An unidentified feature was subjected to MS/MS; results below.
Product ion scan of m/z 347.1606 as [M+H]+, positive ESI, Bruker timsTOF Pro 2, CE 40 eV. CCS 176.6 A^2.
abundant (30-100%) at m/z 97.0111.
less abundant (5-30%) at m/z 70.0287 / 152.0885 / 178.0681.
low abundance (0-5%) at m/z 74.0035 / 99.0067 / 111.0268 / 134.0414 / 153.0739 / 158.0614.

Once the [M+H]+ adduct is accounted for, M = 347.1606 - 1.0073 = 346.1533 Da.
Filtering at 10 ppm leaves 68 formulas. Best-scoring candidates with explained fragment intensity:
C11H22N8O3S -0.7 ppm, 99%
C16H24F2N2O2S +1.9 ppm, 100%
C19H23FN2OS +5.2 ppm, 97%
The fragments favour C16H24F2N2O2S (+1.9 ppm; RDBE 5).
Product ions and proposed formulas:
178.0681 C10H12NS+, loss of C6H13F2NO2
152.0885 C6H12F2NO+, loss of C10H13NOS
97.0111 C5H5S+, loss of C11H20F2N2O2
70.0287 C3H4NO+, loss of C13H21F2NOS
Bond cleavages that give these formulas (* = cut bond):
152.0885 *N1CCOC(C)(C(F)F)C1
97.0111 *C(*)c1cccs1
Output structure CC(C)CC(NC(=O)N1CCOC(C)(C(F)F)C1)c1cccs1, formula C16H24F2N2O2S.
